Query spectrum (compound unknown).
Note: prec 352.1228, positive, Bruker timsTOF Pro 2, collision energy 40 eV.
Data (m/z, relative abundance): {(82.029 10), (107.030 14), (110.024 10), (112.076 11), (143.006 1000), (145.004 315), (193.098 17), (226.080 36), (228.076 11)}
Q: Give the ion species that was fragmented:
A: [M+H]+
Q: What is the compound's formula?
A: C17H19ClFN3O2
Q: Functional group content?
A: amide, tertiary amine, benzene ring, piperidine, aryl fluoride, aryl chloride
Q: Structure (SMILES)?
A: Cc1cc(C(=O)NC2CCCN(Cc3ccc(F)cc3Cl)C2)on1
